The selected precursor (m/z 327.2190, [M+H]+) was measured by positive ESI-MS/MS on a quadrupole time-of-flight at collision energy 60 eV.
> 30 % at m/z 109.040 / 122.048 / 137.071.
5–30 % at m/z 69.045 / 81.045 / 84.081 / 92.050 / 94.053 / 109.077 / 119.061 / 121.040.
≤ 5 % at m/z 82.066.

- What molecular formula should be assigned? C19H26N4O
- Structure, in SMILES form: Cc1cccc(NC2CCN(C(=O)c3cn[nH]c3C(C)C)CC2)c1
